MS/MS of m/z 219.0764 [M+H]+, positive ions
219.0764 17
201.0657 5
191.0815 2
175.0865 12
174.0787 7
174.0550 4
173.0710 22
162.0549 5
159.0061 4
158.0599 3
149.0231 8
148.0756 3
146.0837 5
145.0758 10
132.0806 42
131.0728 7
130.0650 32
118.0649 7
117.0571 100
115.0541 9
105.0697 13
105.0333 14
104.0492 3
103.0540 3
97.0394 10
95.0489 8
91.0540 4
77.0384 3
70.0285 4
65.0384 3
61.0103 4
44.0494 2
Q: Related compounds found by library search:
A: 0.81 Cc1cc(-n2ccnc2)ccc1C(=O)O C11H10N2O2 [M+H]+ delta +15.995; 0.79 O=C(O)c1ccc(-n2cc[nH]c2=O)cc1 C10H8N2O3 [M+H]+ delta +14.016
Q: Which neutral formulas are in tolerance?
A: C11H10N2O3 (-0.1 ppm), C9H12F2N2S (+0.9 ppm), C8H14ClF3O (+2.7 ppm), C6H11ClN6O (+3.8 ppm); 6 CHNOPSFCl formulas within 5 ppm
Q: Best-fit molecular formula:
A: C11H10N2O3
Q: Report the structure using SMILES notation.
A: n1(-c2ccc(C(=O)O)cc2)c(C)c[nH]c1=O
Q: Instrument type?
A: Orbitrap ID-X
Q: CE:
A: NCE 45
